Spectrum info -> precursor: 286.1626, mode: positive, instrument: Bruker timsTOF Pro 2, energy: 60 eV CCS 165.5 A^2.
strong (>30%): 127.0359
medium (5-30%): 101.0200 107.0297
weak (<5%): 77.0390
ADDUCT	[M+H]+
CANDIDATE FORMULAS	C18H23NS (+0.7 ppm), C15H21F2NO2 (+4.5 ppm), C9H23N3O7 (+6.0 ppm), C10H22ClF2N5 (+7.5 ppm), C14H23NO5 (-8.1 ppm); 15 CHNOPSFCl formulas within 10 ppm
FORMULA	C15H21F2NO2
FRAGMENTS	127.0359 C7H5F2+, 107.0297 C7H4F+
SMILES	CC(C)(C)CC(CO)NC(=O)Cc1ccc(F)c(F)c1
